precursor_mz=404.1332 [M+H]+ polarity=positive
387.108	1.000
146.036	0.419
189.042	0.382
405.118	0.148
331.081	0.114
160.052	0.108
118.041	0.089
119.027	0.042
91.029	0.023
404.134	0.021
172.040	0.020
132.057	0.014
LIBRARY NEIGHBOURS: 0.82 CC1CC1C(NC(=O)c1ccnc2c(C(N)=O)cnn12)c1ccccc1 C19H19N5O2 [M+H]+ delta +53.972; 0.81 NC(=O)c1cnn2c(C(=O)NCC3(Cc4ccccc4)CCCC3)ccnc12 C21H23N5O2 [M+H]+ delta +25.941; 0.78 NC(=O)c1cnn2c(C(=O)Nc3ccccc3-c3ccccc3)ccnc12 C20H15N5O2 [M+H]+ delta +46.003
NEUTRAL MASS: 403.1256
FORMULA: C19H16F3N5O2
NEUTRAL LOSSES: H3N (ammonia) to 387.108
RDBE: 13
GROUPS: amide; benzene ring; pyrazole; pyrimidine; trifluoromethyl
SMILES: NC(=O)c1cnn2c(C(=O)NC3(c4cccc(C(F)(F)F)c4)CCC3)ccnc12
INSTRUMENT: Bruker timsTOF Pro 2
COLLISION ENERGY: stepped 20/40/60 eV
CCS: 196.9
